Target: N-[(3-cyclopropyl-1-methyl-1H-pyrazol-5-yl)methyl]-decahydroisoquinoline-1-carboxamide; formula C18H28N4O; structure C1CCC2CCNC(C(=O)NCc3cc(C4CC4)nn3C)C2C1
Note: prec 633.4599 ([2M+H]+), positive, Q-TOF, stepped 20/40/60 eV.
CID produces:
m/z: 135.0925; 138.1287; 181.1337; 285.1147; 317.2339
INTENSITY: 23; 26; 3; 4; 100
label: C8H11N2+; C9H16N+; C10H17N2O+; -; C18H29N4O+
